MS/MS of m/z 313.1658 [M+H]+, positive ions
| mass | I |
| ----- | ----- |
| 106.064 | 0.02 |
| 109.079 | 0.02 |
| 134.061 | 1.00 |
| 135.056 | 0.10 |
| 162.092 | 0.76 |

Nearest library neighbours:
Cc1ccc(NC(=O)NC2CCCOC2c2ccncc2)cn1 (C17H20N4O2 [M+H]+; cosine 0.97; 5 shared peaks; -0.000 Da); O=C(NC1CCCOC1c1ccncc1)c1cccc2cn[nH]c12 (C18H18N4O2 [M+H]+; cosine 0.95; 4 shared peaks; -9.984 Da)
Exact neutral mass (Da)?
312.1586
Elemental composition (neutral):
C17H20N4O2
Fragmentation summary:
162.092 C10H12NO+; 135.056 C7H7N2O+; 134.061 C8H8NO+
Equivalents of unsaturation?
10
SMILES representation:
C(=O)(Nc1cncc(C)c1)NC1CCCOC1c1ccncc1
Instrument:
Bruker timsTOF Pro 2
CE:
40 eV
Collision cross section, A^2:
175.1
